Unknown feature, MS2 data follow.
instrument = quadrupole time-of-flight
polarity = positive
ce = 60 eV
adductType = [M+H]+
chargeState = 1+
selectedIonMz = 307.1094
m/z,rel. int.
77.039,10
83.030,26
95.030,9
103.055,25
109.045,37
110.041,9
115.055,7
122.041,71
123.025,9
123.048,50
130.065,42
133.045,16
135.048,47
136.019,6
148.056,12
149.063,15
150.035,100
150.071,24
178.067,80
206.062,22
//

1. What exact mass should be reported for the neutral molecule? 306.1016
2. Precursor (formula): C15H16FN2O4+
3. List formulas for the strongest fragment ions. 178.067 C10H9FNO+; 150.035 C8H5FNO+; 135.048 C8H6FN+; 123.048 C7H6FN+; 122.041 C7H5FN+
4. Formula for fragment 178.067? C10H9FNO+
5. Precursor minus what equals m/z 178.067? C5H7NO3
6. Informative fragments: 109.045 = fluorobenzyl
7. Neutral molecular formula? C15H15FN2O4
8. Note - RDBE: 9
9. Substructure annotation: carboxylic acid, amide, lactam, benzene ring, aryl fluoride
10. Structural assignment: O=C(NC1(C(=O)O)CC1)c1cc(N2CCCC2=O)ccc1F
